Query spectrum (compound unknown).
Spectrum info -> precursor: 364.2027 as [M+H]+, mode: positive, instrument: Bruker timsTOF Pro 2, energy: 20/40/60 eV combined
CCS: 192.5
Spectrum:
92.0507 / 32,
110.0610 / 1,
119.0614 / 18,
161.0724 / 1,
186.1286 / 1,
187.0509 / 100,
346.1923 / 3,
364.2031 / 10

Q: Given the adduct [M+H]+, what is the neutral mass? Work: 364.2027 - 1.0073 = 363.1954 Da.
Formula: C22H25N3O2, +2.1 ppm, RDBE 12 (one of 43 candidates at 10 ppm).
Diagnostic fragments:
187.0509 C10H7N2O2+, loss of C12H19N
119.0614 C7H7N2+, loss of C15H19NO2
Bond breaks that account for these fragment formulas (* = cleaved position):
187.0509 *C(=O)c1cnc2ccc(C)cn2c1=O
Hence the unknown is Cc1ccc2ncc(C(=O)Nc3c(C(C)C)cccc3C(C)C)c(=O)n2c1, corresponding to C22H25N3O2.
